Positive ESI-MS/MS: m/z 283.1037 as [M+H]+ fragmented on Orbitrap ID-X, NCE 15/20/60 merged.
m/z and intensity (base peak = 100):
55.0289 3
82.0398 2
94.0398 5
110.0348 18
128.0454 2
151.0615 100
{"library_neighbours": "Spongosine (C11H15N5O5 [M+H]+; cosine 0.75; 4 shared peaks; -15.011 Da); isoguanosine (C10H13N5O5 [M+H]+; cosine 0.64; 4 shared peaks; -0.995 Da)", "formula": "C11H14N4O5", "fragments": "151.0615 C6H7N4O+", "rdbe": "7", "class": "Nucleosides, nucleotides, and analogues / Purine nucleosides", "smiles": "Cn1cnc2c(ncn2C2OC(CO)C(O)C2O)c1=O", "name": "1-Methylinosine"}
